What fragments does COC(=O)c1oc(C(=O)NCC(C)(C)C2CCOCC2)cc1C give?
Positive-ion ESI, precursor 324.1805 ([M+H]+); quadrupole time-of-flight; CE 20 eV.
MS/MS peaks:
#m/z|Relative intensity
81.070|3
97.101|3
123.117|14
141.128|7
152.035|2
167.034|70
184.061|32
196.061|72
238.108|12
292.155|9
306.171|7
324.181|100
CCS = 179.6
